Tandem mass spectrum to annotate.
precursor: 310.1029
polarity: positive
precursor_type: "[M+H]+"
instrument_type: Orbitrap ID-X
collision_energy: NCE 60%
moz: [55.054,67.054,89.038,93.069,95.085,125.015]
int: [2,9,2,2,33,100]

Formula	C16H20ClNOS
Smiles	O=C(CSCc1ccccc1Cl)NC1CC2CCC1C2
